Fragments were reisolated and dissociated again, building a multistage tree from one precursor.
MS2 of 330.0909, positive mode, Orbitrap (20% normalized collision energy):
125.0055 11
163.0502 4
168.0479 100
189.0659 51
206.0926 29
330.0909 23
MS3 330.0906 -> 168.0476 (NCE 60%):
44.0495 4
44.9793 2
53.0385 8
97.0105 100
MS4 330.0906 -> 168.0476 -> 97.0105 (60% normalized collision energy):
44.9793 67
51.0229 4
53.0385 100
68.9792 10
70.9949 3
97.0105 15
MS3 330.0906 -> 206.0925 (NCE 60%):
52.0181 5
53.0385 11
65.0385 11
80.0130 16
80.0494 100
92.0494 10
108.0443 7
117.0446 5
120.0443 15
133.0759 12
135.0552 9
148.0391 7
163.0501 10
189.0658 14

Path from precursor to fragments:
C16H16N3O3S+ -(C8H6N2O2)-> C8H10NOS+ -(C3H5NO)-> C5H5S+
C16H16N3O3S+ -(C6H4OS)-> C10H12N3O2+
What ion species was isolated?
[M+H]+
Based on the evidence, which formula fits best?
C16H15N3O3S
Compound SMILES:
O=C(Cc1cccs1)NCCn1nc(-c2ccco2)ccc1=O
